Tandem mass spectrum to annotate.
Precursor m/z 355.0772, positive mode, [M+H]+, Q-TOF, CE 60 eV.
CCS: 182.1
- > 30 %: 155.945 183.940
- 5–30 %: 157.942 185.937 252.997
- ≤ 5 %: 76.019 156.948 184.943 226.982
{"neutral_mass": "354.0691", "precursor_ion": "C14H20BrN4O2+", "fragments": "252.997 C10H10BrN2O+, 226.982 C8H8BrN2O+, 183.940 C6H3BrNO+, 155.945 C5H3BrN+, 76.019 C5H2N+", "formula": "C14H19BrN4O2", "rdbe": "7", "groups": "amide, tertiary amine, pyridine, piperazine, aryl bromide", "smiles": "Brc1cncc(C(=O)N2CCN(CC(=O)N(C)C)CC2)c1"}
